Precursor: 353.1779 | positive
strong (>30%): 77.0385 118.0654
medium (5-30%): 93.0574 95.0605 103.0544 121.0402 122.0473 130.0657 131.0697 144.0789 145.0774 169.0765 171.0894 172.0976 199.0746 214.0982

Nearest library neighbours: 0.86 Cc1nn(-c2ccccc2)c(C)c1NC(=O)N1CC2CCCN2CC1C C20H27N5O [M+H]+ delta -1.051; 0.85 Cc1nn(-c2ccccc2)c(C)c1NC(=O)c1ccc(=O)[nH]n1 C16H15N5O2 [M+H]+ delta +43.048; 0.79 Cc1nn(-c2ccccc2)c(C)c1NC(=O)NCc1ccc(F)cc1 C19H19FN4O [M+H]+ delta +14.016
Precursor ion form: [M+H]+
Monoisotopic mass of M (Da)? 352.1699
Deduce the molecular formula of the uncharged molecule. C20H21FN4O
Precursor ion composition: C20H22FN4O+
Write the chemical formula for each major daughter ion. 118.0654 C8H8N+, 103.0544 C8H7+, 77.0385 C6H5+
Suggested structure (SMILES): Cc1nn(-c2ccccc2)c(C)c1NC(=O)NC(C)c1ccc(F)cc1
Instrument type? Bruker timsTOF Pro 2
Which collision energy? 60 eV
Collision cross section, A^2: 188.9
